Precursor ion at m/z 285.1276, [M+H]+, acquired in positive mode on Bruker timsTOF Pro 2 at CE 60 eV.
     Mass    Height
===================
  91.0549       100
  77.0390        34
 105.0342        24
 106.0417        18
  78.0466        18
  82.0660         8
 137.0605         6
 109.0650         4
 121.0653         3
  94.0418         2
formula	C13H20N2O3S
smiles	COc1ccc(S(=O)(=O)N2CCC(CN)C2)cc1C
